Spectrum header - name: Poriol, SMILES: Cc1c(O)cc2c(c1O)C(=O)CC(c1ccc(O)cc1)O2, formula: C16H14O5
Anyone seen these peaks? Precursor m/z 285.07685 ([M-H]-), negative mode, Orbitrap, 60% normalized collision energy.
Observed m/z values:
strong (>30%): 119.04953 79.01830
medium (5-30%): 121.02882 77.03905 165.01844 97.02885 93.03396 65.00269
weak (<5%): 137.02370 179.03415 187.03915 191.03410
